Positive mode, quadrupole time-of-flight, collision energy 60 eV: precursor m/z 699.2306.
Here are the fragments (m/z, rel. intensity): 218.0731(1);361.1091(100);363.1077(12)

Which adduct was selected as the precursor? [2M+Na]+
Formula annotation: C18H18N4OS
From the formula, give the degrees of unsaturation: 12
Functional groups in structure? amide; benzene ring; pyrazole; thiazole
Suggested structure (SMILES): Cn1cc(-c2csc(C(NC(=O)c3ccccc3)C3CC3)n2)cn1
Library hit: N-{cyclopropyl[4-(1-methyl-1H-pyrazol-4-yl)-1,3-thiazol-2-yl]methyl}benzamide
